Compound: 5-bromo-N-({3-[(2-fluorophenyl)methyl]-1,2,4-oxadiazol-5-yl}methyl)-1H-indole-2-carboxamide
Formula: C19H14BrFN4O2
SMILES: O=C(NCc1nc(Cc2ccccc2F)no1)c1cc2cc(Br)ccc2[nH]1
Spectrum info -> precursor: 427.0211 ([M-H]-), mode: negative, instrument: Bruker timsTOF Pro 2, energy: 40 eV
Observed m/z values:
78.9192 120 Br-
169.0412 157 C10H5N2O-
192.9537 44
193.9619 418
218.9566 125 C9H4BrN2-
221.9566 85
236.9672 67 C9H6BrN2O-
248.9679 999
